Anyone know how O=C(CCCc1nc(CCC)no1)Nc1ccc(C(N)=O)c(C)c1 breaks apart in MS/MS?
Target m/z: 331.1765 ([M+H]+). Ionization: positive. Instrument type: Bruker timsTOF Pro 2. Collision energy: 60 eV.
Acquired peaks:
69.0091,24
77.0392,32
79.0552,25
85.0766,85
91.0542,24
93.0576,52
106.0654,100
108.0812,38
111.0557,23
117.0340,64
121.0766,37
134.0605,93
Ion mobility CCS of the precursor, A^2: 186.7
